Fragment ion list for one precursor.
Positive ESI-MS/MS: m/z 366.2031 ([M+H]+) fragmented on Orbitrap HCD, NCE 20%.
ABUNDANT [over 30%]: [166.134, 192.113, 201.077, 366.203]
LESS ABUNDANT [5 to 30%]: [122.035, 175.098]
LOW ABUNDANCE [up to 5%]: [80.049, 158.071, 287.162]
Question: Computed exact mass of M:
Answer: 365.1964
Question: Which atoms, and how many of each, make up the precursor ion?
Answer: C19H24N7O+
Question: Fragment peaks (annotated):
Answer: 201.077 C10H9N4O+; 192.113 C10H14N3O+; 175.098 C9H11N4+; 166.134 C9H16N3+; 122.035 C5H4N3O+
Question: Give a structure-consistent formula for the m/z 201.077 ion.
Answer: C10H9N4O+
Question: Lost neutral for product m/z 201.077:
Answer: C9H15N3
Question: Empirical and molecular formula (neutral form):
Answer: C19H23N7O
Question: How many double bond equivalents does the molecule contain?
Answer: 12
Question: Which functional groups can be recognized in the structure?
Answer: urea; pyridine; piperidine; pyrazole
Question: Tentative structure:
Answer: Cn1nccc1C1CCCN(C(=O)Nc2ccn(Cc3ccncc3)n2)C1
